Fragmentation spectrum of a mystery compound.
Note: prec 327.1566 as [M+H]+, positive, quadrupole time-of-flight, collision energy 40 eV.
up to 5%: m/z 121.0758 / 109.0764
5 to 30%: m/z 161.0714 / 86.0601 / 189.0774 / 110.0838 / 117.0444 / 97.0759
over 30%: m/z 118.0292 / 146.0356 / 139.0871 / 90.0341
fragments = 161.0714 C9H9N2O+; 146.0356 C7H4N3O+; 139.0871 C7H11N2O+; 118.0292 C7H4NO+; 90.0341 C6H4N+
formula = C16H18N6O2
groups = amide, benzene ring, morpholine, pyrazole
smiles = Cc1n[nH]c(C)c1C1COCCN1C(=O)c1ccc2[nH]nnc2c1
